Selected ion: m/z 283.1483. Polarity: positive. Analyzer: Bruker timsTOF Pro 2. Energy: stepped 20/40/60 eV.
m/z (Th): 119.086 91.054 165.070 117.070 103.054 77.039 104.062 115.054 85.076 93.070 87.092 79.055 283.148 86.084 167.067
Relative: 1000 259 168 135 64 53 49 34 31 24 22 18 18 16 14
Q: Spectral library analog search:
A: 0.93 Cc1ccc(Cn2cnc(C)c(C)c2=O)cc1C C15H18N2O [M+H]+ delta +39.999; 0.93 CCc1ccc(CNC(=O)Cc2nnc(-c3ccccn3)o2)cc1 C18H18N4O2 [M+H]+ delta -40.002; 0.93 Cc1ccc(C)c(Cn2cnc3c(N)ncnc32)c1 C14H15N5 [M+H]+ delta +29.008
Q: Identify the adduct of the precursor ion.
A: [M+H]+
Q: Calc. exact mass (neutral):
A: 282.1402
Q: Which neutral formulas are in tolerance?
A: C7H22N8S2 (+0.5 ppm), C14H22N2O2S (+2.9 ppm), C13H27ClO2S (-3.6 ppm), C10H22N2O7 (-5.9 ppm), C11H20F2N2O4 (+6.8 ppm); 22 CHNOPSFCl formulas within 10 ppm
Q: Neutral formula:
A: C14H22N2O2S
Q: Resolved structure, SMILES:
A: Cc1cccc(C(C)N2CCN(S(C)(=O)=O)CC2)c1
